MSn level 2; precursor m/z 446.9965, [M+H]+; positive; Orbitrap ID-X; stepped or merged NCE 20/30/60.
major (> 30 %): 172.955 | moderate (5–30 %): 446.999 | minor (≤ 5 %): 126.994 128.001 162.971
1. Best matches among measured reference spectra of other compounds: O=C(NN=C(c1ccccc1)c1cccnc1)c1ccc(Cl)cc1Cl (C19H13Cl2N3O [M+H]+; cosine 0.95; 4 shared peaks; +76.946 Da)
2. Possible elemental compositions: C20H12Cl2N2O4S (-0.6 ppm), C11H12Cl2N4O11 (+2.8 ppm), C10H21Cl2N2O7PS2 (-2.8 ppm); 190 CHNOPSFCl formulas within 5 ppm
3. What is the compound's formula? C20H12Cl2N2O4S
4. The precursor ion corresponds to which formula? C20H13Cl2N2O4S+
5. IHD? 15
6. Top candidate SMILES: O=C(Oc1cccc(NC2=NS(=O)(=O)c3ccccc32)c1)c1ccc(Cl)cc1Cl
7. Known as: 3-[(1,1-dioxido-1,2-benzisothiazol-3-yl)amino]phenyl 2,4-dichlorobenzoate
